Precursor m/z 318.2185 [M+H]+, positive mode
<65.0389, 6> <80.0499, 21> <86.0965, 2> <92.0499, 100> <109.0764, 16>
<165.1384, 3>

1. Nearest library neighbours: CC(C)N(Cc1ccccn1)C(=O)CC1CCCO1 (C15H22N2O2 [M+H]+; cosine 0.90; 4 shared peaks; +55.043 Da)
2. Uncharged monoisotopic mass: 317.2103
3. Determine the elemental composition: C18H27N3O2
4. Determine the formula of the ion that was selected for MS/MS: C18H28N3O2+
5. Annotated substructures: urea; pyridine
6. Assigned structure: CC(C)CN(Cc1ccccn1)C(=O)NC1CC12CCOCC2
7. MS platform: Bruker timsTOF Pro 2
8. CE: 60 eV
9. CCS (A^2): 179.2
